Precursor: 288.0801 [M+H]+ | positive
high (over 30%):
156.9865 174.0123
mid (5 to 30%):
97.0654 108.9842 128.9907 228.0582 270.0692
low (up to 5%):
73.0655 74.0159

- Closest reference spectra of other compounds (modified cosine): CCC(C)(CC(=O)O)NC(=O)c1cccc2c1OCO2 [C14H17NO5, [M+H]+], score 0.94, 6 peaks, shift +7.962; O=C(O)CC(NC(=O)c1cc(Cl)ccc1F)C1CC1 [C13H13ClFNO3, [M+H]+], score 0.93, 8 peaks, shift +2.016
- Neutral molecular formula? C13H15ClFNO3
- What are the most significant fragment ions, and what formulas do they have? 270.0692 C13H14ClFNO2+; 228.0582 C11H12ClFNO+; 174.0123 C7H6ClFNO+; 156.9865 C7H3ClFO+; 128.9907 C6H3ClF+; 108.9842 C6H2Cl+; 97.0654 C6H9O+
- Mass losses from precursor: H2O (water) to 270.0692; C2H4O2 (acetic acid) to 228.0582
- What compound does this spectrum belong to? 3-[(4-chloro-2-fluorophenyl)formamido]-3-methylpentanoic acid
- What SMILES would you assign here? Clc1ccc(C(=O)NC(C)(CC)CC(=O)O)c(F)c1
- Instrument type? Bruker timsTOF Pro 2
- Which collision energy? 20/40/60 eV combined
- CCS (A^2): 160.0
